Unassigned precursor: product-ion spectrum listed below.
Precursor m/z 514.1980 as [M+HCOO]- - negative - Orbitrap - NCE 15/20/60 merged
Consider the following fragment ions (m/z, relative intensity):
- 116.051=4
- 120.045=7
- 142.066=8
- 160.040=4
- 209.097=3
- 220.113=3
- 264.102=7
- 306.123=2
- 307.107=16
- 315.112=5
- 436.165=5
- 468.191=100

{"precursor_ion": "C29H28N3O6-", "fragments": "436.165 C27H22N3O3-; 307.107 C18H15N2O3-; 264.102 C17H14NO2-; 142.066 C10H8N-; 120.045 C7H6NO-", "formula": "C28H27N3O4", "smiles": "COC(=O)C(Cc1ccccc1)NC(=O)C(Cc1c[nH]c2ccccc12)NC(=O)c1ccccc1"}
